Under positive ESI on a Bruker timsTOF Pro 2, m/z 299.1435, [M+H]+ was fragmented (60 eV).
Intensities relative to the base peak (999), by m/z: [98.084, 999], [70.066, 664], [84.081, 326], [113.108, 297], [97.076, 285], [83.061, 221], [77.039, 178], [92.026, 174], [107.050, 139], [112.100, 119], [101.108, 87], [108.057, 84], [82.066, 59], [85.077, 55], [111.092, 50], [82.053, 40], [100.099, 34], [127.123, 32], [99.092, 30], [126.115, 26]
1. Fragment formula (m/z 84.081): C5H10N+
2. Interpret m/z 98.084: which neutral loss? C9H13O3S
3. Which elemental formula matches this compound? C14H22N2O3S
4. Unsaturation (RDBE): 5
5. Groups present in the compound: methoxy; tertiary amine; benzene ring; piperazine
6. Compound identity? 1-[2-(3-methoxybenzenesulfonyl)ethyl]-4-methylpiperazine
7. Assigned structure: COc1cccc(S(=O)(=O)CCN2CCN(C)CC2)c1
